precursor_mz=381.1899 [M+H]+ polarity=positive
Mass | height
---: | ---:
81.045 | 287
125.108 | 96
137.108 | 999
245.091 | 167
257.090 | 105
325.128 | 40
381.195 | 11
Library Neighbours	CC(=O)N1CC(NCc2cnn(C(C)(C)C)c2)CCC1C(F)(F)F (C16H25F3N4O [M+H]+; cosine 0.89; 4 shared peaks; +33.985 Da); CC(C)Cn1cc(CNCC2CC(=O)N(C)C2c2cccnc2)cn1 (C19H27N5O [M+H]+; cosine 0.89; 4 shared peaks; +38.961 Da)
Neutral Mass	380.1824
Candidate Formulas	C19H23F3N4O (+0.6 ppm), C9H24F4N10S (-4.2 ppm), C11H25ClN10O3 (+7.0 ppm); 69 CHNOPSFCl formulas within 10 ppm
Formula	C19H23F3N4O
Neutral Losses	C4H8 (butene) to 325.128
Smiles	CC(C)(C)n1cc(CNC2CCN(c3ccccc3C(F)(F)F)C2=O)cn1
Instrument	Bruker timsTOF Pro 2
Collision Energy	20 eV
Ccs	181.9
